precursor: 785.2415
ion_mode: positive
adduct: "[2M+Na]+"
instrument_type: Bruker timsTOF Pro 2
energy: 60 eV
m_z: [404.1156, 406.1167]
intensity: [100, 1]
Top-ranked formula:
C19H19N5O2S
Count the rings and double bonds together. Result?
13
